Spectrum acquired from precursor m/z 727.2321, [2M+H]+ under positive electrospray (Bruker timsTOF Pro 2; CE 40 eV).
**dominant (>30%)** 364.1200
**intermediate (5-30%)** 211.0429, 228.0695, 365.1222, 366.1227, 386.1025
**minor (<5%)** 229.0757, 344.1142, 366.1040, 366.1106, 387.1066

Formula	C16H20F3NO3S
Fragments	211.0429 C10H11O3S+
Smiles	Cc1cc(S(C)(=O)=O)cc(C(=O)NC(C)(C2CC2)C(F)(F)F)c1C
